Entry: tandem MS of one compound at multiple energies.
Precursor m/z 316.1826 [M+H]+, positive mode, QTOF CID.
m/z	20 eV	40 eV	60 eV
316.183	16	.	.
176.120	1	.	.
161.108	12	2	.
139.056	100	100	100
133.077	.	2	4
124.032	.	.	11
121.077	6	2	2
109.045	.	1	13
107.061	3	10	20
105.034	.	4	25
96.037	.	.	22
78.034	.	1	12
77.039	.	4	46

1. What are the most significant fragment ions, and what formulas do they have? 139.056 C8H8FO+; 109.045 C7H6F+; 107.061 C6H7N2+; 105.034 C7H5O+; 96.037 C6H5F+; 78.034 C5H4N+; 77.039 C6H5+
2. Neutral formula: C18H22FN3O
3. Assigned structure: COc1ccc(CNC2CCN(c3ccccn3)CC2)cc1F
4. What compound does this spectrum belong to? N-[(3-fluoro-4-methoxyphenyl)methyl]-1-(pyridin-2-yl)piperidin-4-amine
